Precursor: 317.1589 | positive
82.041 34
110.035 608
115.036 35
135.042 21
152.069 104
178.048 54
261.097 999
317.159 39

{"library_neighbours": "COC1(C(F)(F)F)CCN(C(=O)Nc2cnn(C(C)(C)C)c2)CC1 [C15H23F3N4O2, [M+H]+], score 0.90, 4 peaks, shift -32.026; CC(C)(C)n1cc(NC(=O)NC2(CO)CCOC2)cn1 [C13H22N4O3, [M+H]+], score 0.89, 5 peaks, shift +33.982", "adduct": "[M+H]+", "formula": "C14H19F3N4O", "precursor_ion": "C14H20F3N4O+", "neutral_losses": "C4H8 (butene) to 261.097", "name": "N-(1-tert-butyl-1H-pyrazol-4-yl)-4-(trifluoromethyl)-1,2,3,6-tetrahydropyridine-1-carboxamide", "smiles": "CC(C)(C)n1cc(NC(=O)N2CC=C(C(F)(F)F)CC2)cn1", "instrument": "Bruker timsTOF Pro 2", "collision_energy": "stepped 20/40/60 eV", "ccs": "180.5"}
